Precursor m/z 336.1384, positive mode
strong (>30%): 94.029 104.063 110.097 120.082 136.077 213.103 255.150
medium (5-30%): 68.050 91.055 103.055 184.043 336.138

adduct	[M+H]+
formula	C16H21N3O3S
diagnostic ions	91.055 = benzyl/tropylium
smiles	CC(C)n1cccc1C(=O)NCc1ccc(CS(N)(=O)=O)cc1
instrument	Bruker timsTOF Pro 2
collision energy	stepped 20/40/60 eV
ccs	175.8
